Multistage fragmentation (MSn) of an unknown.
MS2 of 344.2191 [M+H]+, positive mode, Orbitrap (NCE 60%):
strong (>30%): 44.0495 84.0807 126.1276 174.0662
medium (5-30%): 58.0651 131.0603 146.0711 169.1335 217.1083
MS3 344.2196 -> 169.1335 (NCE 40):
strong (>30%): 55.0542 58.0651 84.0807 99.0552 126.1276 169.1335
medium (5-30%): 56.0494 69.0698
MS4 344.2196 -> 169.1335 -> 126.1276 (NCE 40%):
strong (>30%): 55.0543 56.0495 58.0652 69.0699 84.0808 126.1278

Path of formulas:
C17H26N7O+ -(C8H9N5)-> C9H17N2O+ -(CHNO)-> C8H16N+
{"formula": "C17H25N7O", "smiles": "Cc1nnnn1-c1cccc(NC(=O)NCCN2CCC(C)CC2)c1"}
